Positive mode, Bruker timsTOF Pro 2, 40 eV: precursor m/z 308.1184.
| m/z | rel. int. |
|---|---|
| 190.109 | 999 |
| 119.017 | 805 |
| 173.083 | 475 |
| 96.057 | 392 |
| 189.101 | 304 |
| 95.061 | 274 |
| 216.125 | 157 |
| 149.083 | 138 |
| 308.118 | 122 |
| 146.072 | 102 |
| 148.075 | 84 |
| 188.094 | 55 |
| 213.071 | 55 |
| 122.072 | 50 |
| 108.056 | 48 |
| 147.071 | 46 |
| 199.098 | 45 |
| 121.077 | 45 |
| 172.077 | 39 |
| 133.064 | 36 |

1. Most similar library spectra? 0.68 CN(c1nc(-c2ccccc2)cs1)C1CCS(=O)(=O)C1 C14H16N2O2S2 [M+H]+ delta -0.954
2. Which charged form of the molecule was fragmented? [M+H]+
3. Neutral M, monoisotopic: 307.1103
4. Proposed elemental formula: C13H17N5O2S
5. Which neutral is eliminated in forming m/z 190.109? C4H6O2S
6. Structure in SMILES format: Cc1nn(C2CCS(=O)(=O)C2)c(C)c1Nc1ncccn1
